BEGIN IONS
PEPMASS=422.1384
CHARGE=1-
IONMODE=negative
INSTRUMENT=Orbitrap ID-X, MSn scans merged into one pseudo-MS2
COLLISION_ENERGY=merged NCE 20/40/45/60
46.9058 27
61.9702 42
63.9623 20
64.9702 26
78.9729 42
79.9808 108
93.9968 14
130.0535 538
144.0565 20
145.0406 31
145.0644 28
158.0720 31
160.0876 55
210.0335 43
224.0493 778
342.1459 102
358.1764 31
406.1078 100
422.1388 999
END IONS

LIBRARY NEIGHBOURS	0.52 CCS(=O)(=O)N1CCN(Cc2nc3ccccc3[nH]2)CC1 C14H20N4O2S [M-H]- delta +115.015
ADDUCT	[M-H]-
NEUTRAL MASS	423.1477
CANDIDATE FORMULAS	C18H27ClFNO7 (-0.8 ppm), C27H21NO4 (-3.3 ppm), C20H21N7O2S (-4.9 ppm); 86 CHNOPSFCl formulas within 5 ppm
FORMULA	C20H21N7O2S
SMILES	Cc1ccc(Nc2nccc(N(C)c3ccc4c(C)[nH]nc4c3)n2)cc1S(N)(=O)=O
NAME	VEGFR-2-IN-6
